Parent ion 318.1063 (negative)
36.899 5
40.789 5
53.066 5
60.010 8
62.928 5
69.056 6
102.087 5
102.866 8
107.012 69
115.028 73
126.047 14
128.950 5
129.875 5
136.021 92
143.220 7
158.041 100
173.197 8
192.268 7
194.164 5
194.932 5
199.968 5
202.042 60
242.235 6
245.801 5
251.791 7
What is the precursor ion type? [M-H]-
Possible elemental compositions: C9H15F2N9S (-1.1 ppm), C16H15F2N3O2 (+1.1 ppm), C13H19ClF5N (+3.0 ppm), C9H12F3N9O (+5.9 ppm), C10H17F4N3O4 (-6.1 ppm); 50 CHNOPSFCl formulas within 10 ppm
Suggest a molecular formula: C16H15F2N3O2
Identify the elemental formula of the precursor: C16H14F2N3O2-
Main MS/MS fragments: 107.012 C6H3O2-; 69.056 C4H7N-
Single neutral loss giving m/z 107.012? C10H11F2N3
Canonical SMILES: O=C(c1c[nH]nc1-c1c(F)cccc1F)N1CC(O)C2(CC2)C1
Which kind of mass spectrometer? Bruker timsTOF Pro 2
Energy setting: 60 eV
CCS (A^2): 185.0
